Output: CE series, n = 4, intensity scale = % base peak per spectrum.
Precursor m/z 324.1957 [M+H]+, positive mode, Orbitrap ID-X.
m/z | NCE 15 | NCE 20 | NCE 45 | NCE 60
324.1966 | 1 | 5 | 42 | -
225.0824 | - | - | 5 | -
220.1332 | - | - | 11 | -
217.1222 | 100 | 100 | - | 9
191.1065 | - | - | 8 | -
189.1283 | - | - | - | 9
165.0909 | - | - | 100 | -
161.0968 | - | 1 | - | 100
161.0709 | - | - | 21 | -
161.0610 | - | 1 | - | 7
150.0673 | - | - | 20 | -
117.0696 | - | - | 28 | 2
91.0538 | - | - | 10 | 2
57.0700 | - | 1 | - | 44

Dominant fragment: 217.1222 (C14H17O2+) at low energy, 161.0968 (C11H13O+) at high energy.
{"fragments": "220.1332 C13H18NO2+; 217.1222 C14H17O2+; 161.0968 C11H13O+; 117.0696 C9H9+; 91.0538 C7H7+; 57.0700 C4H9+", "formula": "C21H25NO2", "smiles": "Cc1ccccc1NC(=O)CCC(=O)c1ccc(C(C)(C)C)cc1"}
